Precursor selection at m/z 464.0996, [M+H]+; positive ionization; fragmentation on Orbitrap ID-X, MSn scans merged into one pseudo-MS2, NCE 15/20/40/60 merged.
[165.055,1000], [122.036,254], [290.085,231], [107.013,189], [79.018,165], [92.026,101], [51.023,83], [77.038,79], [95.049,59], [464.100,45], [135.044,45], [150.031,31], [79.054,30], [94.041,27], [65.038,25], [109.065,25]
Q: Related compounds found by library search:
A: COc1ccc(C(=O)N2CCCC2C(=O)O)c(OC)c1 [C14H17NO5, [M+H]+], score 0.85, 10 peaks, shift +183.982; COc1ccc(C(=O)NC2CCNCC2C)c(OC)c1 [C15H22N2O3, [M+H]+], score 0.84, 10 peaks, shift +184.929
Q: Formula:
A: C22H22FNO5S2
Q: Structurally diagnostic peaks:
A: 135.044 = methylenedioxybenzyl or methoxybenzoyl; 77.038 = phenyl
Q: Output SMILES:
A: COc1ccc(C(=O)NCC(c2cccs2)S(=O)(=O)c2ccc(F)c(C)c2)c(OC)c1
